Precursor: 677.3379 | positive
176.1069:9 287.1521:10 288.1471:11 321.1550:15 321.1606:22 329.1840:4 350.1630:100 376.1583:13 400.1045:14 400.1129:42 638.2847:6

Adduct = [2M+Na]+
Formula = C19H22FN3O
Precursor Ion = C38H44F2N6NaO2+
Fragments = 288.1471 C17H19N3Na+
Smiles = c1(C2CCCN(C(=O)CCc3ccncn3)CC2)ccc(F)cc1
Instrument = Bruker timsTOF Pro 2
Collision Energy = stepped 20/40/60 eV
Ccs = 246.6
